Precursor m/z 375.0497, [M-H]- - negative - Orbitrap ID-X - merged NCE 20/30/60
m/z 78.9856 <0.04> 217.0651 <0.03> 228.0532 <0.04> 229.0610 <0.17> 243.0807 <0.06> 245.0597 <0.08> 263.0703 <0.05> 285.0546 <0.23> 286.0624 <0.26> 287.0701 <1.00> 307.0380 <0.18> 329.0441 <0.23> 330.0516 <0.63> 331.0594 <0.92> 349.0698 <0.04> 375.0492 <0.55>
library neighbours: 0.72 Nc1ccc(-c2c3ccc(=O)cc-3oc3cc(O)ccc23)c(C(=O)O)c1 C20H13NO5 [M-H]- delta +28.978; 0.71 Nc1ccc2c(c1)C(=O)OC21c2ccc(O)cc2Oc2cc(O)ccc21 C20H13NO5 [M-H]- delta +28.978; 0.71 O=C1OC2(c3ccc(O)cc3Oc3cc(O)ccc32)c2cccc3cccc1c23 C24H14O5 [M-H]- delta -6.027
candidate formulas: C13H16N2O9S (-1.8 ppm), C14H17O10P (+2.8 ppm), C9H19Cl2N6O4P (-3.4 ppm), C21H12O7 (-3.5 ppm); 89 CHNOPSFCl formulas within 5 ppm
formula: C21H12O7
class: Benzopyrans / 1-benzopyrans
groups: carboxylic acid, lactone, phenol, benzene ring
name: 5-Carboxyfluorescein
smiles: O=C(O)c1ccc2c(c1)C(=O)OC21c2ccc(O)cc2Oc2cc(O)ccc21
